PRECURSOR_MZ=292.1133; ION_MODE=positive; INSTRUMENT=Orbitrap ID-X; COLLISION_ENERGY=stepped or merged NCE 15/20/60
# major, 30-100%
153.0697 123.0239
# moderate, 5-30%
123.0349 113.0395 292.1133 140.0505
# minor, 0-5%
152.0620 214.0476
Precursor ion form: [M+H-H2O]+. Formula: C19H16FNO2. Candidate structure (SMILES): O=C(NCC(O)c1cccc2ccccc12)c1cccc(F)c1.
